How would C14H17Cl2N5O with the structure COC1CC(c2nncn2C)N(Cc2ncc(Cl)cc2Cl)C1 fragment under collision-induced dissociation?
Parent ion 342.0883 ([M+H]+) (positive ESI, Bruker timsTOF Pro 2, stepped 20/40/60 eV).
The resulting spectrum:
| m/z | rel. int. | ion |
|---|---|---|
| 123.996 | 111 | C6H3ClN+ |
| 125.003 | 64 |  |
| 147.972 | 25 | C5H4Cl2N+ |
| 159.972 | 649 | C6H4Cl2N+ |
| 227.014 | 496 | C10H9Cl2N2+ |
| 259.041 | 999 | C11H13Cl2N2O+ |
